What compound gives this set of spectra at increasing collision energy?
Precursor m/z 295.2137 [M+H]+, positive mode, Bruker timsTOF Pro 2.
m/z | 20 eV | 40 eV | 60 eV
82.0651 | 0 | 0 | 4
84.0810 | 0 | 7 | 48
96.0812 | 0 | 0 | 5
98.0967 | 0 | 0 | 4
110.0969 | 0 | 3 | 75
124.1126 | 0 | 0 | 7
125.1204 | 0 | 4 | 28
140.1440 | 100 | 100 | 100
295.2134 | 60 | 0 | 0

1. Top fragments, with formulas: 140.1440 C9H18N+, 125.1204 C8H15N+, 110.0969 C7H12N+, 84.0810 C5H10N+
2. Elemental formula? C15H26N4O2
3. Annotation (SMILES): Cc1noc(C(C)NC(=O)C(C(C)C)N2CCCCC2)n1
